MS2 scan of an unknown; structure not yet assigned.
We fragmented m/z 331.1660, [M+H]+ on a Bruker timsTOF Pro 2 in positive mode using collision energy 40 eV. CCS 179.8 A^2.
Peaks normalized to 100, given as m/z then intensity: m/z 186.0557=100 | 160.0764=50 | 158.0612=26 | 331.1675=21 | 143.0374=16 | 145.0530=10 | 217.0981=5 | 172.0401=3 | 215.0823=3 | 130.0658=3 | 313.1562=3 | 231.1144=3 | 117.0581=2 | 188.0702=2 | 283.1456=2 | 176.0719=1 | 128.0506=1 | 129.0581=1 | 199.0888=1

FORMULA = C18H22N2O4
SMILES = COc1cnc2ccccc2c1C(=O)N(C)CC1(O)CCOCC1
